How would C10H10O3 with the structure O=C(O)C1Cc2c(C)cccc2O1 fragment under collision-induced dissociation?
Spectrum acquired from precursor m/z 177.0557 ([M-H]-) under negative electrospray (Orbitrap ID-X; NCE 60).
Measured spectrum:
strong (>30%): 130.0419 [C9H6O-] 131.0496 [C9H7O-] 133.0652 [C9H9O-]
